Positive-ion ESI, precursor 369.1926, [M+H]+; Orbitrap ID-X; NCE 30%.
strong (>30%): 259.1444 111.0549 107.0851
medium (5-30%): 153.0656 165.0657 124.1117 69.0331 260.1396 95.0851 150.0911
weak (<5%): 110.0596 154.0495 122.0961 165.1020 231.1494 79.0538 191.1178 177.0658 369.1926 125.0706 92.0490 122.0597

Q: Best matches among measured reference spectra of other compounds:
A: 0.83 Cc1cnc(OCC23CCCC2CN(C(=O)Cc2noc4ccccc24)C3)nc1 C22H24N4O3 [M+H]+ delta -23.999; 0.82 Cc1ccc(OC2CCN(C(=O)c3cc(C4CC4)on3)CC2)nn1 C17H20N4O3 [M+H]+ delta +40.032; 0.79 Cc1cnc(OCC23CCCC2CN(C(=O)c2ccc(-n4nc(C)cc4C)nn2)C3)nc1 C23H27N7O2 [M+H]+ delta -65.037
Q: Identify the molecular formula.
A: C20H24N4O3
Q: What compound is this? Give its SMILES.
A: n1oc(C2CC2)cc1C(=O)N1CC2CCCC2(COc2ncc(C)cn2)C1
